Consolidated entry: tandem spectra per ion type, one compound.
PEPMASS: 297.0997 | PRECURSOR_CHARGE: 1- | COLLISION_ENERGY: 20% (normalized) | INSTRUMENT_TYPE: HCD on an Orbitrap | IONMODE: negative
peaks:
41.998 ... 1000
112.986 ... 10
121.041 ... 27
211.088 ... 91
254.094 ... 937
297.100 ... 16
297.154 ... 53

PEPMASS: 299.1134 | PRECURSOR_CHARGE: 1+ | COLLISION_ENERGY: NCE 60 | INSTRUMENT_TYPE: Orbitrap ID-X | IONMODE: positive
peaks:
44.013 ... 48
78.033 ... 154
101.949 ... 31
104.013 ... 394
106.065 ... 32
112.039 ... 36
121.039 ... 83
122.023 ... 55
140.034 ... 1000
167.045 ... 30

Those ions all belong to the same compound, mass 298.1070 from 297.0997 as [M-H]-, 298.1061 from 299.1134 as [M+H]+.
formula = C15H14N4O3
fragments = from the [M-H]- precursor, 254.094 C14H12N3O2-; 211.088 C13H11N2O-; 41.998 CNO-
smiles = NC(=O)c1cccc(C(=O)NC(C(N)=O)c2ccccc2)n1
